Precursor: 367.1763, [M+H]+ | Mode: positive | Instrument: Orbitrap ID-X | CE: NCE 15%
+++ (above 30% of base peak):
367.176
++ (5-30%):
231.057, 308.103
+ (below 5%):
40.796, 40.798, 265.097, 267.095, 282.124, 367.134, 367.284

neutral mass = 366.1692
candidate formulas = C20H22N4O3 (-0.5 ppm), C15H23ClN8O (+1.9 ppm), C15H31ClN4S2 (+3.2 ppm), C18H27N2O4P (-5.0 ppm); 32 CHNOPSFCl formulas within 5 ppm
formula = C20H22N4O3
fragments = 308.103 C17H14N3O3+
class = Diazanaphthalenes / Benzodiazines
smiles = CCCNC(=O)N1N=C(c2ccc(N)cc2)c2cc3c(cc2C1C)OCO3
